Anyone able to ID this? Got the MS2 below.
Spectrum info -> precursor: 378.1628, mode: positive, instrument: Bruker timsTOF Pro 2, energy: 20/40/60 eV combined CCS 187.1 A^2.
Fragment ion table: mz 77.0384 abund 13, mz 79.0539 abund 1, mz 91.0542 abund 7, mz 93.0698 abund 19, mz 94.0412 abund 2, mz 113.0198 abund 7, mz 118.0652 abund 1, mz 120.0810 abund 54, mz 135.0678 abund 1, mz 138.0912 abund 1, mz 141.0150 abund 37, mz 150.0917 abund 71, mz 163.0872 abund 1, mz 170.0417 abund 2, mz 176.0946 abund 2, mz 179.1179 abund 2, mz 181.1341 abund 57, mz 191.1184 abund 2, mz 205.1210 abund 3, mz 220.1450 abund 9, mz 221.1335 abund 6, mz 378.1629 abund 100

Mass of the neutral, [M+H]+ basis: 378.1628 - 1.0073 = 377.1555 Da
Accurate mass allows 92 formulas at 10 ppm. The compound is C19H21F2N3O3 (+1.1 ppm, 10 rings plus double bonds).
The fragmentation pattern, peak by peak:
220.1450 C12H18N3O+, loss of C7H4F2O2
150.0917 C9H12NO+, loss of C10H10F2N2O2
141.0150 C7H3F2O+, loss of C12H19N3O2
120.0810 C8H10N+, loss of C11H12F2N2O3
77.0384 C6H5+, loss of C13H17F2N3O3; phenyl
Fragment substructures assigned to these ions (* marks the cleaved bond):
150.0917 *Cc1ncc(C)c(OC)c1C
141.0150 *C(=O)c1cc(F)cc(F)c1
120.0810 *Cc1ncc(C)c(*)c1C
Structure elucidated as COc1c(C)cnc(CN(C)C(=O)CNC(=O)c2cc(F)cc(F)c2)c1C; its formula is C19H21F2N3O3.
